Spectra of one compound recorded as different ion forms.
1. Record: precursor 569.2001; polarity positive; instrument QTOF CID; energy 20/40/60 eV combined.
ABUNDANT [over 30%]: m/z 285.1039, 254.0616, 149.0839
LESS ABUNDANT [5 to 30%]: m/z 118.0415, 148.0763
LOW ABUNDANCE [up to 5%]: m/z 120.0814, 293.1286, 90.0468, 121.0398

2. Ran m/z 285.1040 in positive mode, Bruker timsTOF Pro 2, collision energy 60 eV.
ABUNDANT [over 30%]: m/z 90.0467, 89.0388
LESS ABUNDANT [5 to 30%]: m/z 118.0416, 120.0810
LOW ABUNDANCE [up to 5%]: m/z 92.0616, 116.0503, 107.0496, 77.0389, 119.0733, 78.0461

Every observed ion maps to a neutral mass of 284.0964 from 569.2001 as [2M+H]+; 284.0967 from 285.1040 as [M+H]+.
FORMULA	C16H13FN2O2
FRAGMENTS	from the [M+H]+ precursor, 120.0810 C8H10N+, 118.0416 C8H6O+, 92.0616 C7H8+, 90.0467 C7H6+, 89.0388 C7H5+
SMILES	CNC(=O)c1ccc(COc2cccc(F)c2C#N)cc1
